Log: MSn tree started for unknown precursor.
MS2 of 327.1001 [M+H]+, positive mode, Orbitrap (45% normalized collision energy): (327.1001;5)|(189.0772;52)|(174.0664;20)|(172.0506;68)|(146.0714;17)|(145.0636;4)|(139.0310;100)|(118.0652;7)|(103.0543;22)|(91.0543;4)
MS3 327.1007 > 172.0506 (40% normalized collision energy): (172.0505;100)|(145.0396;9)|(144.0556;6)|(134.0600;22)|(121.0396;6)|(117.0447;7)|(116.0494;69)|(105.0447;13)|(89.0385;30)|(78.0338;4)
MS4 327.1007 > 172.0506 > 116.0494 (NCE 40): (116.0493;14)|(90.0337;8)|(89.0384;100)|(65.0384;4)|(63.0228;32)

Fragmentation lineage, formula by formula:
C17H16ClN4O+ -(C8H10ClN)-> C9H6N3O+ -(CN2O)-> C8H6N+
Q: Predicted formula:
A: C17H15ClN4O
Q: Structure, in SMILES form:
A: CC(NC(=O)c1cn[nH]c1-c1cccnc1)c1ccc(Cl)cc1
